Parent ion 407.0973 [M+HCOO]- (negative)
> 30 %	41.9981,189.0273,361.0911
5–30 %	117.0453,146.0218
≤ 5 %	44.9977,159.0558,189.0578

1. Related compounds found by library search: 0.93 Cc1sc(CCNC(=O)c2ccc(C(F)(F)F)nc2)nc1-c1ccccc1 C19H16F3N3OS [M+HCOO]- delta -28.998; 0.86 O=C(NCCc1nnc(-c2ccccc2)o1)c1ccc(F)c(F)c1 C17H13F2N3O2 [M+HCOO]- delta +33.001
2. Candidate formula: C17H13F3N4O2
3. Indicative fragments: 41.9981 = cyanate
4. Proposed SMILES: O=C(NCCc1nnc(-c2ccccc2)o1)c1ccnc(C(F)(F)F)c1
5. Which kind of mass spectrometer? Orbitrap ID-X
6. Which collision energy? merged NCE 15/20/60
